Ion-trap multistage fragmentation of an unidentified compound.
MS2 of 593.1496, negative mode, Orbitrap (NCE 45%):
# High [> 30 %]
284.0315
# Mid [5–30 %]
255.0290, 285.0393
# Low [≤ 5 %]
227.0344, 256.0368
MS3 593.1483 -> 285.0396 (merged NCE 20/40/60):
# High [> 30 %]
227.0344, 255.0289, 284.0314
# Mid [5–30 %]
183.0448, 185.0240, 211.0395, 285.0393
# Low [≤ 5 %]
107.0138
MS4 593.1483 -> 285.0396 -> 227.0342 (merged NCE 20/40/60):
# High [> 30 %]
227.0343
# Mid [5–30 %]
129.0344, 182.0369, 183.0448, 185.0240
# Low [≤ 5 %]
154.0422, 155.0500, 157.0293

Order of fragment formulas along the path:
C27H29O15- -(C12H20O9)-> C15H9O6- -(C2H2O2)-> C13H7O4-
Determine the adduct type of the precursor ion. [M-H]-. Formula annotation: C27H30O15. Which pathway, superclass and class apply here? Shikimates and Phenylpropanoids / Flavonoids / Flavonols. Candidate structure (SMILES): C1(O)C(O)C(C)OC(OC2C(Oc3c(-c4ccc(O)cc4)oc4cc(O)cc(O)c4c3=O)OC(CO)C(O)C2O)C1O. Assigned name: kaempferol 3-neohesperidoside. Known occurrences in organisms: Ginkgo biloba, Clitoria ternatea, Allium ursinum and 9 more.
